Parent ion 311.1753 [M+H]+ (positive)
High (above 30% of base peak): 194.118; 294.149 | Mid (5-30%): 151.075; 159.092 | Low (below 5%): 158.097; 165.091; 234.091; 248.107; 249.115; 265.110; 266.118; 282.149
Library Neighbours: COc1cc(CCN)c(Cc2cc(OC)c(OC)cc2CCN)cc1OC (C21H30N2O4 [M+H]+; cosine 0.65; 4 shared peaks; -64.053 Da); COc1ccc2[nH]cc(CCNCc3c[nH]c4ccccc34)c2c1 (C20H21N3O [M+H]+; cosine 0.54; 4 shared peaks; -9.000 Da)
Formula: C19H22N2O2
Precursor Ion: C19H23N2O2+
Fragments: 294.149 C19H20NO2+, 282.149 C18H20NO2+, 248.107 C17H14NO+, 194.118 C11H16NO2+, 159.092 C10H11N2+, 151.075 C9H11O2+
Groups: methoxy; primary amine; benzene ring; indole
Smiles: CCOc1ccc(C(CN)c2c[nH]c3ccccc23)cc1OC
Instrument: Orbitrap ID-X
Collision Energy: NCE 20
